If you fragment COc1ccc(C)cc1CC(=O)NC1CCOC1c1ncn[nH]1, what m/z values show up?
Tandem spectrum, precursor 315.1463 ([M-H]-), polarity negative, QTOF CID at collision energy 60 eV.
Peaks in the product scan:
81.032/13|82.040/14|98.034/17|106.041/16|118.037/6
121.053/6|123.067/52|153.079/100
Ion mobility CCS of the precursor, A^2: 180.2
